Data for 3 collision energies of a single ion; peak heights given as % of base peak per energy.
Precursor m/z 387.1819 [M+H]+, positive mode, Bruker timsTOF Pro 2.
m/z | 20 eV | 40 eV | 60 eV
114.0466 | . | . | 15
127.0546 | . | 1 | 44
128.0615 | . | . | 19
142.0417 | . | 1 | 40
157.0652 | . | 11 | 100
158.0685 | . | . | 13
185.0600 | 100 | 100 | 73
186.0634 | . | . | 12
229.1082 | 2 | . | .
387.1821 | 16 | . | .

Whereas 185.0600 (C12H9O2+) is the most intense fragment under gentle conditions, 157.0652 (C11H9O+) prevails under harsh ones.
1. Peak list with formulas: 185.0600 C12H9O2+; 157.0652 C11H9O+; 142.0417 C8H4N3+; 127.0546 C10H7+; 114.0466 C9H6+
2. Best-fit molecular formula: C23H22N4O2
3. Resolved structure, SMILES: COc1ccc(C(=O)N2CCC(c3nnc4ccccn34)CC2)c2ccccc12
